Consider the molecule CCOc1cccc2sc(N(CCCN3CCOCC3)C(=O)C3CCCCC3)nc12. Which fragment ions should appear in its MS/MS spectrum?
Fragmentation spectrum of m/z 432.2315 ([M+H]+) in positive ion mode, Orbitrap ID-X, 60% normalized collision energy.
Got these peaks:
55.0540:22 83.0851:44 100.0753:11 128.1066:25 179.0272:3 206.0507:17 207.0584:28 235.0898:100 260.1103:9
